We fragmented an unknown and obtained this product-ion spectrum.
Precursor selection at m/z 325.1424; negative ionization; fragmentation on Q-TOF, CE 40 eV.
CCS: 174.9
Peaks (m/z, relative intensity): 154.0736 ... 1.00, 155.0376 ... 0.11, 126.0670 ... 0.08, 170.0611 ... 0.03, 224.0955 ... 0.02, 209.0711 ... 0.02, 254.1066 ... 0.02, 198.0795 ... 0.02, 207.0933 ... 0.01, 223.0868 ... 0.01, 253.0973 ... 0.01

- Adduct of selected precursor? [M-H]-
- Give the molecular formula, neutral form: C16H18N6O2
- Groups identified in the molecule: amide; benzene ring; indole; morpholine
- Structure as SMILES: c1(C2CN(C(=O)Cc3cn(C)c4ccccc34)CCO2)nnn[nH]1
- Which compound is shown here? 2-(1-methyl-1H-indol-3-yl)-1-[2-(1H-1,2,3,4-tetrazol-5-yl)morpholin-4-yl]ethan-1-one
